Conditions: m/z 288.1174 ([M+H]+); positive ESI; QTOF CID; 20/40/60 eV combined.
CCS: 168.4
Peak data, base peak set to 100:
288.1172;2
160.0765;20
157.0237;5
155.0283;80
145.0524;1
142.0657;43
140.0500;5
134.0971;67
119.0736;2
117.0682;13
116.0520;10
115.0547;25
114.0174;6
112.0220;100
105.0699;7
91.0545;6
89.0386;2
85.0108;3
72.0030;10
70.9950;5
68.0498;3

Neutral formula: C15H17N3OS. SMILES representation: Cc1csc(CNC(=O)N2CCc3ccccc3C2)n1. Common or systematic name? N-[(4-methyl-1,3-thiazol-2-yl)methyl]-1,2,3,4-tetrahydroisoquinoline-2-carboxamide.
